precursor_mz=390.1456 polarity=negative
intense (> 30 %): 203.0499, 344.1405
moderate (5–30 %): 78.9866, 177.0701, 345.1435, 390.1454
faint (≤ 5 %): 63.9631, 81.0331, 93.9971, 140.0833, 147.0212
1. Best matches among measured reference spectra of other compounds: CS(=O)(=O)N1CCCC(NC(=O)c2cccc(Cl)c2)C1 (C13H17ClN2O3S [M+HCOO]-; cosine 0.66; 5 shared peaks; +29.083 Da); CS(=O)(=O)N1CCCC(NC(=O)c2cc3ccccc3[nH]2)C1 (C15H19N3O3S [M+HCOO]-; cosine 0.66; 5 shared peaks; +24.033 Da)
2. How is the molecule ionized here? [M+HCOO]-
3. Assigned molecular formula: C13H23N5O4S
4. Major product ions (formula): 344.1405 C13H22N5O4S-; 203.0499 C7H11N2O3S-; 177.0701 C6H13N2O2S-; 81.0331 C5H5O-; 78.9866 CH3O2S-
5. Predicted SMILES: COCCn1cc(NC(=O)NC2CCN(S(C)(=O)=O)CC2)cn1
6. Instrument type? Bruker timsTOF Pro 2
7. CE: stepped 20/40/60 eV
8. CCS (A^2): 195.8
